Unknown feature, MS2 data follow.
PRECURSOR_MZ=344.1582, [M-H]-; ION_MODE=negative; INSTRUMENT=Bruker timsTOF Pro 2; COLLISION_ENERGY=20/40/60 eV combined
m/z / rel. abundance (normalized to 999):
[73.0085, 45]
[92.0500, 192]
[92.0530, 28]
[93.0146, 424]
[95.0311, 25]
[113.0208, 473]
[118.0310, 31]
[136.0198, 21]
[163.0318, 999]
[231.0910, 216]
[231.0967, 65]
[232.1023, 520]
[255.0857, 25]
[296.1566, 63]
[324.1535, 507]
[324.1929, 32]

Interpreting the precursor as [M-H]- gives M = 344.1582 + 1.0073, i.e. 345.1655 Da.
Within 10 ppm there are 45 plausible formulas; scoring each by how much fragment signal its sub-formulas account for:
C19H21F2N3O +0.6 ppm, 93%
C17H26F2NO2P -4.2 ppm, 92%
C18H26ClF2NO -4.7 ppm, 91%
Equal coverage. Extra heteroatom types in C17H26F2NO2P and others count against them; C19H21F2N3O stands (+0.6 ppm, RDBE 10).
Here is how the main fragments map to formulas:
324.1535 C19H19FN3O-, loss of hydrogen fluoride (FH)
296.1566 C18H19FN3-, loss of CHFO
232.1023 C13H13FN2O-, loss of C6H7FN
163.0318 C8H4FN2O-, loss of C11H16FN
113.0208 C6H3F2-, loss of C13H17N3O
93.0146 C6H2F-, loss of C13H18FN3O
92.0500 C6H6N-, loss of C13H14F2N2O
Fragment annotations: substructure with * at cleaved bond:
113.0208 *c1cc(F)ccc1F
92.0500 *Cc1cccnc1
Answer: 3-cyclopentyl-3-[(2,5-difluorophenyl)methyl]-1-[(pyridin-3-yl)methyl]urea; C19H21F2N3O; Fc1ccc(F)cc1CN(C(=O)NCc1cccnc1)C1CCCC1
